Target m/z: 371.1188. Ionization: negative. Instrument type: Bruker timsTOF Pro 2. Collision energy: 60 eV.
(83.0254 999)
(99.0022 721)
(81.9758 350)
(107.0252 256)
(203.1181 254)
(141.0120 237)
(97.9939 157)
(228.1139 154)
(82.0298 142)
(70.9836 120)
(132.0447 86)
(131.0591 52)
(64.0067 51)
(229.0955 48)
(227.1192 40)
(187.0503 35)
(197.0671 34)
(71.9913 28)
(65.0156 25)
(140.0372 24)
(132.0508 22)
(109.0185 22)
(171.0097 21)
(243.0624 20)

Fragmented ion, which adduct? [M-H]-. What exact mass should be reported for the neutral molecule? 372.1256. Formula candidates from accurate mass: C13H23F3N4OS2 (-1.2 ppm), C18H20N4O3S (+1.2 ppm), C7H21Cl2F3N10 (-5.1 ppm), C13H23F6O3P (-7.6 ppm); 110 CHNOPSFCl formulas within 10 ppm. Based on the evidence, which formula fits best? C18H20N4O3S. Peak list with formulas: 203.1181 C12H15N2O-; 141.0120 C5H5N2OS-; 99.0022 C3H3N2S-; 82.0298 C4H4NO-; 81.9758 C3NS-. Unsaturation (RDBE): 11. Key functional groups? amide, benzene ring, thiazole. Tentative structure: CC(=O)Nc1nc(C(=O)Nc2cc(C(=O)NCC3CC3)ccc2C)cs1. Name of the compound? N-{5-[(cyclopropylmethyl)carbamoyl]-2-methylphenyl}-2-acetamido-1,3-thiazole-4-carboxamide.
